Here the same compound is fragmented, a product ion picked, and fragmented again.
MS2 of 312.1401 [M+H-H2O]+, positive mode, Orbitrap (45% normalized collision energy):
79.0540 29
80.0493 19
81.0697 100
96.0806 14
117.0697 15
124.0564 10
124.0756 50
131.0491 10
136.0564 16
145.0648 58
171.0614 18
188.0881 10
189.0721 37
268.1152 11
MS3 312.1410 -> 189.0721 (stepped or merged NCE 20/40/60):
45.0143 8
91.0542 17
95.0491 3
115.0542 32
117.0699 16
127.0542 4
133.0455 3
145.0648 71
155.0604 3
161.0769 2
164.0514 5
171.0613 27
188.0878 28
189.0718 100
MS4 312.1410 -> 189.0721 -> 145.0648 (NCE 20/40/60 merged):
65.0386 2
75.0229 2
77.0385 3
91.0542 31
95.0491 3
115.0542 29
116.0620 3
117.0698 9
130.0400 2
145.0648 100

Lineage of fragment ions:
C17H19BNO4+ -(C7H9NO)-> C10H10BO3+ -(BHO2)-> C10H9O+
Formula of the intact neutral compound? C17H20BNO5. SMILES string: O=C(NC(Cc1coc2ccccc12)B(O)O)C1CC2CCC1O2.
